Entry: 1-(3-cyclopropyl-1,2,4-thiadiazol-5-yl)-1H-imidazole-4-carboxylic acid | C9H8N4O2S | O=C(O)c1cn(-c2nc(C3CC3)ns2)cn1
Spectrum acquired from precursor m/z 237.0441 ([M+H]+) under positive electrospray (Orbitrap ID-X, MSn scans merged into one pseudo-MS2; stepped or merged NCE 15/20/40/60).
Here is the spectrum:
LARGE (>30%): 65.013 [C3HN2+]; 120.019; 138.030; 237.044 [C9H9N4O2S+]
MEDIUM (5-30%): 68.013; 68.049; 92.024; 93.008 [C4HN2O+]; 96.985 [C3HN2S+]; 100.021
SMALL (<5%): 87.001 [C2H3N2S+]; 170.002
